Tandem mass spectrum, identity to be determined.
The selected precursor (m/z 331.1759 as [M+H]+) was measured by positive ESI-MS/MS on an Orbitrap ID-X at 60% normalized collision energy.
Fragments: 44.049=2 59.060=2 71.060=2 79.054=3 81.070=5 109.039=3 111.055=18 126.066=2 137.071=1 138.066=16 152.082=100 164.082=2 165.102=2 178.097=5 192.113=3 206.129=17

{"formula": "C17H22N4O3", "groups": "methoxy, aniline nitrogen, pyridine, piperidine, pyrimidine", "smiles": "COc1cc(N2CCCC(COc3cccc(OC)n3)C2)ncn1", "name": "4-methoxy-6-(3-{[(6-methoxypyridin-2-yl)oxy]methyl}piperidin-1-yl)pyrimidine"}
